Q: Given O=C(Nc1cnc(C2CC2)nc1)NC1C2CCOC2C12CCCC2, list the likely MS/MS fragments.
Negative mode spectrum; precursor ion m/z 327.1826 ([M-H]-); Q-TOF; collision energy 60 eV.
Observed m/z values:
n  mz  intensity
1  106.053  4
2  107.049  8
3  107.062  55
4  132.055  3
5  133.065  14
6  134.073  100
Collision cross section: 189.3
